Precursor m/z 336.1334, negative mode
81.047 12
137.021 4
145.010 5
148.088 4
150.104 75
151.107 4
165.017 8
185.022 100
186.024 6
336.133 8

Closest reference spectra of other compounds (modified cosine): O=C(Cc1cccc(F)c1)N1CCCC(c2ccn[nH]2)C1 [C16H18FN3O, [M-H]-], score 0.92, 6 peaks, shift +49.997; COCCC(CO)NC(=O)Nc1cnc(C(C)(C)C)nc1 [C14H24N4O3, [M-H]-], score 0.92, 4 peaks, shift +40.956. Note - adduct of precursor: [M-H]-. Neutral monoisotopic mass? 337.1402. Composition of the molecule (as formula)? C17H18F3N3O. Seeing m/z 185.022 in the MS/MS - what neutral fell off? C8H13N3. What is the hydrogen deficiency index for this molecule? 9. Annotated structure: O=C(Cc1ccc(C(F)(F)F)cc1)N1CCCC(c2ccn[nH]2)C1. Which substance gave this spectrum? 1-[3-(1H-pyrazol-5-yl)piperidin-1-yl]-2-[4-(trifluoromethyl)phenyl]ethan-1-one. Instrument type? Bruker timsTOF Pro 2. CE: 20/40/60 eV combined. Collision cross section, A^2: 177.4.
